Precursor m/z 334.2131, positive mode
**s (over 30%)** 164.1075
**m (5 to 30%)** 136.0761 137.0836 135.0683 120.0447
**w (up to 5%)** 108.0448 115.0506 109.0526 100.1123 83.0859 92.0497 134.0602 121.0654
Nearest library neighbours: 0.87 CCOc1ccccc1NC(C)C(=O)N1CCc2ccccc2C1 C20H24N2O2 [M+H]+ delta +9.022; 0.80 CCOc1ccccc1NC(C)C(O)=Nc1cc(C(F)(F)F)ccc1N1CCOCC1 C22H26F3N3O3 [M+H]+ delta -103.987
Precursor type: [M+H]+
Possible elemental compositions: C18H27N3O3 (+1.7 ppm), C13H28ClN7O (+4.3 ppm), C13H27F4N3O2 (+5.7 ppm), C14H23N9O (+9.8 ppm), C15H28F5NO (-9.8 ppm); 18 CHNOPSFCl formulas within 10 ppm
Assigned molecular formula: C18H27N3O3
How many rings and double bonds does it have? 7
Enter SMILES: CCOc1ccccc1NC(C)C(=O)NC(=O)NC1CCCCC1
Compound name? 1-cyclohexyl-3-{2-[(2-ethoxyphenyl)amino]propanoyl}urea
Instrument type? Bruker timsTOF Pro 2
CE: 40 eV
CCS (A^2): 187.5
